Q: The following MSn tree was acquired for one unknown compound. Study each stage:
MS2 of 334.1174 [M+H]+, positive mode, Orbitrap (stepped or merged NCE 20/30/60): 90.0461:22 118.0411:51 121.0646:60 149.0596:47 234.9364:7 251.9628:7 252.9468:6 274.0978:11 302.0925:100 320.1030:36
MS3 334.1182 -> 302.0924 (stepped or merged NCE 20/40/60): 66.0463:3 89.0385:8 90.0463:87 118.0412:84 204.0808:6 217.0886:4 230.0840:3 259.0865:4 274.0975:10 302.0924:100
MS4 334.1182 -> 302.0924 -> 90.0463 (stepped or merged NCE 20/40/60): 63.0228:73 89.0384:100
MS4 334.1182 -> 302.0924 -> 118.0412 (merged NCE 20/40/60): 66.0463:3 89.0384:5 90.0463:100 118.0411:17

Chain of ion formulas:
C19H16N3O3+ -(CH4O)-> C18H12N3O2+ -(C11H6N3O2)-> C7H6+
C19H16N3O3+ -(CH4O)-> C18H12N3O2+ -(C10H6N3O)-> C8H6O+
formula: C19H15N3O3
smiles: c1ccc2c(c1)cc(-c1nnco1)n2Cc1ccc(C(=O)OC)cc1
